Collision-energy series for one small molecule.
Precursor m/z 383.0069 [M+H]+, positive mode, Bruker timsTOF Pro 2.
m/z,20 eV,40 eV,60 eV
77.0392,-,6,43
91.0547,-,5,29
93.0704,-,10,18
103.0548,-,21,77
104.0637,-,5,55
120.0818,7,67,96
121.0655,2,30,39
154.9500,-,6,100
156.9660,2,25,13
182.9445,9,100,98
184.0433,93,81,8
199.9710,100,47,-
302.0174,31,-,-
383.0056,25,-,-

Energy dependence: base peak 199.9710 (C7H7BrNO+) at low CE -> 154.9500 (C6H4Br+) at high CE.
What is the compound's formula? C15H15BrN2O3S. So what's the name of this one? 3-bromo-N-[1-(4-sulfamoylphenyl)ethyl]benzamide. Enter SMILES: CC(NC(=O)c1cccc(Br)c1)c1ccc(S(N)(=O)=O)cc1.
